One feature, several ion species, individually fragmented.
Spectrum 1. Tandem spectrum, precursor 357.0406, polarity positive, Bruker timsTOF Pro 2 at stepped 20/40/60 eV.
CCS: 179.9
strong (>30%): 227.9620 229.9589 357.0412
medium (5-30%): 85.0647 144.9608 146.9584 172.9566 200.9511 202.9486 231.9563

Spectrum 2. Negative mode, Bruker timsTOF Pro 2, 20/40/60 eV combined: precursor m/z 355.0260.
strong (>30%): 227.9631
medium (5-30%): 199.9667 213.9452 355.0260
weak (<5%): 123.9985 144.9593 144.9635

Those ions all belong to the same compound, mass 356.0333 from 357.0406 as [M+H]+; 356.0333 from 355.0260 as [M-H]-.
What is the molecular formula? C15H14Cl2N2O4. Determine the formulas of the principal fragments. from the [M-H]- precursor, 227.9631 C9H4Cl2NO2-, 199.9667 C8H4Cl2NO-, 144.9635 C6H3Cl2-. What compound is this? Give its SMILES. O=C(CN1C(=O)c2cc(Cl)c(Cl)cc2C1=O)NCC1CCOC1.
